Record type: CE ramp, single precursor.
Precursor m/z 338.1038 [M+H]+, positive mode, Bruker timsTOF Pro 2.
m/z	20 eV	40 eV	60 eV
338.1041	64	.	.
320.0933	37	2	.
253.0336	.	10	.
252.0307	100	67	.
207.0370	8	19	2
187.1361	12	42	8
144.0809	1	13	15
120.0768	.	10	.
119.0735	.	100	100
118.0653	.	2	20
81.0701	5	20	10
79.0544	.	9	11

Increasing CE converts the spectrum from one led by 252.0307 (C9H9F3NO2S+) to one led by 119.0735 (C8H9N+).
{"fragments": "320.0933 C14H17F3NO2S+, 252.0307 C9H9F3NO2S+, 187.1361 C13H17N+, 144.0809 C10H10N+, 119.0735 C8H9N+, 118.0653 C8H8N+, 81.0701 C6H9+, 79.0544 C6H7+", "formula": "C14H18F3NO3S", "smiles": "CN(CC1CCCC1O)c1ccc(S(=O)(=O)C(F)(F)F)cc1"}
